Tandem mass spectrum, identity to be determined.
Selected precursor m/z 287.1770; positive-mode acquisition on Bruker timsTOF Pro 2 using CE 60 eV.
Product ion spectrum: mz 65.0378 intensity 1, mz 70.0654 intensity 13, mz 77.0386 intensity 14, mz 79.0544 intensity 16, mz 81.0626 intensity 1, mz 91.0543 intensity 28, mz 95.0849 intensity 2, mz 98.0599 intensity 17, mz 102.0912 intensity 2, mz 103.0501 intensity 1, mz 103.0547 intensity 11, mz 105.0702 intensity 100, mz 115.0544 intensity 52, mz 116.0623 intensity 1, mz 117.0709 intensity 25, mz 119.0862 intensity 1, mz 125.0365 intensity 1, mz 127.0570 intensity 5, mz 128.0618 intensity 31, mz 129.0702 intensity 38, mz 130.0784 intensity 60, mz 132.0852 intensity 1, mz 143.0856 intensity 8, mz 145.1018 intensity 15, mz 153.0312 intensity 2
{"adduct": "[M+H]+", "formula": "C17H22N2O2", "smiles": "Cc1ccc(C2CCCN2C(=O)C2CCCC(=O)N2)cc1"}
